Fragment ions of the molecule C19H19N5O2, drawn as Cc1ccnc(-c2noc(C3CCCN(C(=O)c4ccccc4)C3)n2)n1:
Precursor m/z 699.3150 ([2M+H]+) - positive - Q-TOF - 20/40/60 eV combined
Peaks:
350.1594:100[C19H20N5O2+] 229.1065:9[C12H13N4O+] 105.0338:19[C7H5O+]
CCS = 253.4
